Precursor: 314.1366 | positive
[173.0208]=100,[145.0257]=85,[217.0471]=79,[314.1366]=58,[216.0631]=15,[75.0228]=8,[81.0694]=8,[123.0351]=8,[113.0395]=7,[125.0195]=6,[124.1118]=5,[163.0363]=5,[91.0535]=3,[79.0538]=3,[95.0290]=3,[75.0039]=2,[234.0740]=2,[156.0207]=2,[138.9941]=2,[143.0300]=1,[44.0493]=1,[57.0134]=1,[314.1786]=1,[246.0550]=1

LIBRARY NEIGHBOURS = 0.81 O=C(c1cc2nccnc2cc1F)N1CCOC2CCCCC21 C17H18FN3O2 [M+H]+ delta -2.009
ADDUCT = [M+H]+
CANDIDATE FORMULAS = C16H18F3NO2 (+1.1 ppm), C8H21Cl2N9 (-1.2 ppm), C11H19ClF3N5 (+3.9 ppm); 20 CHNOPSFCl formulas within 5 ppm
FORMULA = C16H18F3NO2
PRECURSOR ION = C16H19F3NO2+
FRAGMENTS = 217.0471 C10H8F3O2+, 173.0208 C8H4F3O+, 145.0257 C7H4F3+
SMILES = O=C(c1ccc(C(F)(F)F)cc1)N1CCOC2CCCCC21
INSTRUMENT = Orbitrap ID-X, MSn scans merged into one pseudo-MS2
COLLISION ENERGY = merged NCE 20/30/40/60
